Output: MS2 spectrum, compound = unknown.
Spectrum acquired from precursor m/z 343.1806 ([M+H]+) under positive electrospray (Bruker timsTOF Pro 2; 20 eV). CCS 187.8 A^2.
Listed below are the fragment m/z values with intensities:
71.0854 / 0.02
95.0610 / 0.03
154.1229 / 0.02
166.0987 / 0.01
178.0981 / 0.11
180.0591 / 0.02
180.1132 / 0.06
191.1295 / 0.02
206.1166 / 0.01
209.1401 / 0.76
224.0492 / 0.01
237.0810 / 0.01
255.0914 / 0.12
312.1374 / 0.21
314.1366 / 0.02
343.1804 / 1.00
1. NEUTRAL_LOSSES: CH5N (methylamine) to 312.1374
2. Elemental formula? C15H26N4O3S
3. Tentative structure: CNC(=O)C1CN(S(=O)(=O)CC(C)(C)C)CC1c1cnn(C)c1
